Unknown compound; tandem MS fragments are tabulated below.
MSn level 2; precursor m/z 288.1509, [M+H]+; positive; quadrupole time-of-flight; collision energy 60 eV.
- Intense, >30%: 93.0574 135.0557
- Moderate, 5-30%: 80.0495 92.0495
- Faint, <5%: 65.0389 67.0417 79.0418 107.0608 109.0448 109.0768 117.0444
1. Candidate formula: C16H18FN3O
2. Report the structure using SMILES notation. O=C(NCCCc1cccc(F)c1)NCc1cccnc1
